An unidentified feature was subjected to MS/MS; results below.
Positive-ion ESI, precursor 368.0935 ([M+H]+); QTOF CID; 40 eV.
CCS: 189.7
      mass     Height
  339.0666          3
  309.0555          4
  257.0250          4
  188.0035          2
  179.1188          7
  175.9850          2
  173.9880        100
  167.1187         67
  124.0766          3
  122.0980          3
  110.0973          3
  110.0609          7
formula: C17H19Cl2N3O2
smiles: O=C1CC2(CCN(C3CCN(c4ccc(Cl)cc4Cl)C3=O)C2)CN1
